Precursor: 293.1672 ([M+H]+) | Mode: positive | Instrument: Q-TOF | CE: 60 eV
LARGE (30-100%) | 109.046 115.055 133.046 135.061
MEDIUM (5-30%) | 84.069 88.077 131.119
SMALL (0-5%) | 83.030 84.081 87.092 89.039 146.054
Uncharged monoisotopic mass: 292.1587. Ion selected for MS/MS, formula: C16H22FN2O2+. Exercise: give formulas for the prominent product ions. 135.061 C9H8F+, 133.046 C9H6F+, 109.046 C7H6F+, 88.077 C4H10NO+, 84.069 C4H8N2+. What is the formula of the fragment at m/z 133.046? C9H6F+. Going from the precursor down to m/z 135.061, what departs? C7H14N2O2. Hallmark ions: 109.046 = fluorobenzyl. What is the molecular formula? C16H21FN2O2. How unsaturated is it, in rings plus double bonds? 7. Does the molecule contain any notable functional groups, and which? amide; alcohol; tertiary amine; benzene ring; piperazine; aryl fluoride. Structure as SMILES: O=C(CC=Cc1ccc(F)cc1)N1CCN(CCO)CC1.
